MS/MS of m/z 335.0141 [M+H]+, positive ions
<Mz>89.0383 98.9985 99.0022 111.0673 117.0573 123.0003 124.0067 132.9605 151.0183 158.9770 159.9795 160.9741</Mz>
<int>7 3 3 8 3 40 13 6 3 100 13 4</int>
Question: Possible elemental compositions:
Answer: C8H15ClN2O6S2 (+2.4 ppm), C11H12Cl2N4O2S (+3.1 ppm), C9H14Cl2FN2O4P (+4.8 ppm), C16H12Cl2N2S (-9.0 ppm); 115 CHNOPSFCl formulas within 10 ppm
Question: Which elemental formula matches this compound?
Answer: C11H12Cl2N4O2S
Question: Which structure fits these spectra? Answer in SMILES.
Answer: O=S(=O)(Cc1c(Cl)cccc1Cl)Nc1nc(C)nn1C
Question: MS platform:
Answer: Bruker timsTOF Pro 2
Question: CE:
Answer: 60 eV
Question: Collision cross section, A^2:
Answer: 161.6
